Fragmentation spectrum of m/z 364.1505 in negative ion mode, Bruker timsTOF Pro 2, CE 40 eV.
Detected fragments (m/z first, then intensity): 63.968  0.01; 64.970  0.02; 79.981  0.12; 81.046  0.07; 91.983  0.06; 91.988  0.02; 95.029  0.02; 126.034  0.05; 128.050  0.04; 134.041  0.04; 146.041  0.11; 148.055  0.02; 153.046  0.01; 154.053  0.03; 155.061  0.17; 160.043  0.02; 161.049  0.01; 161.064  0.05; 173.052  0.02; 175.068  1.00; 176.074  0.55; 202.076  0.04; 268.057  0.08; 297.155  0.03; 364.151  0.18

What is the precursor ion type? [M-H]-. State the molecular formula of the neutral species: C18H24FN3O2S. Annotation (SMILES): O=S(=O)(CC1CCCCC1)NCCc1ccn(-c2ccc(F)cc2)n1. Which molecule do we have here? 1-cyclohexyl-N-{2-[1-(4-fluorophenyl)-1H-pyrazol-3-yl]ethyl}methanesulfonamide.
